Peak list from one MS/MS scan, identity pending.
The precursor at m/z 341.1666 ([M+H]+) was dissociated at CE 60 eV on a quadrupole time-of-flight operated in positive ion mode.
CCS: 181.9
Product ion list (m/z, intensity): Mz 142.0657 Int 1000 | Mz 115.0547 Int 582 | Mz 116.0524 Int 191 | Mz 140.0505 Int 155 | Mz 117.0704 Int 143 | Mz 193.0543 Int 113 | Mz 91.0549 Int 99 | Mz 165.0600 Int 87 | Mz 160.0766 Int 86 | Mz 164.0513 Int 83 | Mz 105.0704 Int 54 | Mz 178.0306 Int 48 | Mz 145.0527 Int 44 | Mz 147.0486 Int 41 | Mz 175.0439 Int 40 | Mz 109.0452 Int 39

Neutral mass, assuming [M+H]+: 341.1666 - 1.0073 = 340.1593 Da.
45 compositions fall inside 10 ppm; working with C20H21FN2O2 (+1.8 ppm; RDBE 11).
The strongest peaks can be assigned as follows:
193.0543 C10H8FNO2+, loss of C10H14N
165.0600 C9H8FNO+, loss of C11H14NO
164.0513 C9H7FNO+, loss of C11H15NO
142.0657 C10H8N+, loss of C10H14FNO2
117.0704 C9H9+, loss of C11H13FN2O2
115.0547 C9H7+, loss of C11H15FN2O2
105.0704 C8H9+, loss of C12H13FN2O2
Fragments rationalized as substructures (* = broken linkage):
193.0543 *Oc1cc2c(cc1F)CN(C(*)=O)CC2
165.0600 *Oc1cc2c(cc1F)CN(*)CC2
164.0513 *Oc1cc2c(cc1F)CN(*)CC2
117.0704 *CCc1ccccc1C*
Solution: 7-fluoro-6-methoxy-2-(1,2,3,4-tetrahydroisoquinoline-2-carbonyl)-1,2,3,4-tetrahydroisoquinoline (C20H21FN2O2), SMILES COc1cc2c(cc1F)CN(C(=O)N1CCc3ccccc3C1)CC2.
